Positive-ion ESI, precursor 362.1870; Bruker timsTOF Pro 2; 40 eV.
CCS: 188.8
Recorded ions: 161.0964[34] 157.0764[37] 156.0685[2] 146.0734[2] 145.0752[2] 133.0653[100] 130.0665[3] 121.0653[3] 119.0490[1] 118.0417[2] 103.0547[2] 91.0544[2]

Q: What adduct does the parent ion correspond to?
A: [M+H]+
Q: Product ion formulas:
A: 161.0964 C11H13O+, 157.0764 C10H9N2+, 133.0653 C9H9O+, 130.0665 C9H8N+
Q: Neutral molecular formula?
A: C22H23N3O2
Q: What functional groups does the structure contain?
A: amide, methoxy, benzene ring, imidazole
Q: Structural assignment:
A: COc1ccc(C2(C(=O)NCc3nccn3-c3ccccc3)CCC2)cc1
